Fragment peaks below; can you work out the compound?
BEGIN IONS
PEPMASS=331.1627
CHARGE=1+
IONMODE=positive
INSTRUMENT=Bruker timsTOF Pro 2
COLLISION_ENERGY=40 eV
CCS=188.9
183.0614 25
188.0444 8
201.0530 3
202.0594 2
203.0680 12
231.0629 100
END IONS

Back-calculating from [M+H]+, 331.1627 - 1.0073 yields a neutral mass of 330.1554 Da.
Of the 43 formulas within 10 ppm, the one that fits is C19H20F2N2O (+3.2 ppm, RDBE 10).
Assign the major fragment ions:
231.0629 C14H9F2O+, loss of C5H12N2
203.0680 C13H9F2+, loss of C6H12N2O
188.0444 C12H6F2+, loss of C7H15N2O
It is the C19H20F2N2O compound drawn as Cc1cc(F)ccc1-c1ccc(C(=O)N2CCC(CN)C2)cc1F.
